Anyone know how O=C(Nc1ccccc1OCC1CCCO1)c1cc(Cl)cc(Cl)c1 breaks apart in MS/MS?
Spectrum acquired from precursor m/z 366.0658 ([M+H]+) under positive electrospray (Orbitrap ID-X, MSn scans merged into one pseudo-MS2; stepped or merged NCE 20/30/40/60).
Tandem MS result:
```text
peak_mz=43.018 ab=249
peak_mz=57.070 ab=167
peak_mz=67.054 ab=302
peak_mz=74.015 ab=91
peak_mz=85.065 ab=1000
peak_mz=86.963 ab=90
peak_mz=108.984 ab=448
peak_mz=162.971 ab=107
peak_mz=172.956 ab=743
peak_mz=282.009 ab=208
peak_mz=366.066 ab=68
```
